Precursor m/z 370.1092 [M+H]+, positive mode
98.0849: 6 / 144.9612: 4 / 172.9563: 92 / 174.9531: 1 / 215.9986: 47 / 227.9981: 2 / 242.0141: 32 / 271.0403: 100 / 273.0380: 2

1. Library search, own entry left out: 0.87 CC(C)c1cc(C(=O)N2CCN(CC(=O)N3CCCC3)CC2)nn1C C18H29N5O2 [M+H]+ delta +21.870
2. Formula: C17H21Cl2N3O2
3. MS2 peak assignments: 271.0403 C12H13Cl2N2O+, 242.0141 C11H10Cl2NO+, 215.9986 C9H8Cl2NO+, 172.9563 C7H3Cl2O+, 98.0849 C5H10N2+
4. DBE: 8
5. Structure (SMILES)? C(C(=O)N1CCCC1)N1CCN(C(=O)c2cc(Cl)cc(Cl)c2)CC1
6. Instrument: Bruker timsTOF Pro 2
7. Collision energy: 40 eV
8. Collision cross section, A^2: 196.8
